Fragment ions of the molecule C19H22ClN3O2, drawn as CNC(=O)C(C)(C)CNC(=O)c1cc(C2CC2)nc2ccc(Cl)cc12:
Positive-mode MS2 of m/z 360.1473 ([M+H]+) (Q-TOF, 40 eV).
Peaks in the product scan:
mz[202.0429]=0.05 <C12H9ClN+> | mz[203.0505]=0.35 | mz[230.0375]=0.09 <C13H9ClNO+> | mz[259.0640]=1.00 <C14H12ClN2O+> | mz[301.1106]=0.03 <C17H18ClN2O+> | mz[329.1060]=0.04 <C18H18ClN2O2+> | mz[360.1486]=0.05 <C19H23ClN3O2+>
